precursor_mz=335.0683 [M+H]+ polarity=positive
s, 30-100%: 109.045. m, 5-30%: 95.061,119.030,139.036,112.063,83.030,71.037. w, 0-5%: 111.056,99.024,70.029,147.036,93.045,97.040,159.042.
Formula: C13H13F3N2O3S
Fragments: 139.036 C8H5F2+; 112.063 C5H8N2O+; 111.056 C5H7N2O+
Smiles: Cc1noc(NS(=O)(=O)c2ccc(CC(F)(F)F)cc2)c1C
Instrument: Bruker timsTOF Pro 2
Collision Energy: 60 eV
Ccs: 175.0
